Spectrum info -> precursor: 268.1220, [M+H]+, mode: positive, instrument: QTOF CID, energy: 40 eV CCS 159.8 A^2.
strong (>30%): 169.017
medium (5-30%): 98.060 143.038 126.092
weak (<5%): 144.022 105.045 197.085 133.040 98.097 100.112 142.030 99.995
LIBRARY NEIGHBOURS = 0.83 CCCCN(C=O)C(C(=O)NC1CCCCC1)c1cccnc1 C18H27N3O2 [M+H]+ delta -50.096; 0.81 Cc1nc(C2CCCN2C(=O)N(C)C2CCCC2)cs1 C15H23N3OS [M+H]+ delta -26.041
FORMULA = C13H18ClN3O
SMILES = C=C(C)CN(CC)C(=O)Nc1ccnc(C)c1Cl
